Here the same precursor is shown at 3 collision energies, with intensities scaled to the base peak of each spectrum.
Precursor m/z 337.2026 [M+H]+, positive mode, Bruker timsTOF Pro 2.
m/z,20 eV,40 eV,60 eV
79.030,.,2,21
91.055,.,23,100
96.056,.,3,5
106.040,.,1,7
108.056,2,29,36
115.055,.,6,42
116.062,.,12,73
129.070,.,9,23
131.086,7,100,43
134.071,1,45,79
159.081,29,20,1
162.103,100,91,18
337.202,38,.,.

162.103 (C9H12N3+) is most intense at low collision energy but is overtaken by 91.055 (C7H7+) at high collision energy.
Annotate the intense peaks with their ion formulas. 162.103 C9H12N3+, 159.081 C11H11O+, 134.071 C7H8N3+, 131.086 C10H11+, 129.070 C10H9+, 116.062 C9H8+, 115.055 C9H7+, 108.056 C5H6N3+. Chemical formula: C20H24N4O. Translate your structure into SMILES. Cc1ccc(C2CC2)c(C(=O)NC2CCCN(c3ncccn3)C2)c1.
